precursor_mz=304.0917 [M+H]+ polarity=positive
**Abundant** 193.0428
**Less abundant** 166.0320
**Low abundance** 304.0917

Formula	C15H14FN3OS
Fragments	193.0428 C9H9N2OS+
Smiles	Cc1sc2nc(CNc3ccc(F)cc3)[nH]c(=O)c2c1C
Instrument	Orbitrap ID-X
Collision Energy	NCE 30
